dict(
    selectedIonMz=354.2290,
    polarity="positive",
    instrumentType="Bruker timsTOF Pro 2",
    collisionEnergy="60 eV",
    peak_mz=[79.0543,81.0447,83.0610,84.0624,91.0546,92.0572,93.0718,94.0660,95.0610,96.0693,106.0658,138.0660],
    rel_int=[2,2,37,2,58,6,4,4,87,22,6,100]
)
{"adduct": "[M+H]+", "formula": "C20H27N5O", "smiles": "Cn1cncc1CNC(=O)N1CCC2(CCN(Cc3ccccc3)C2)C1"}
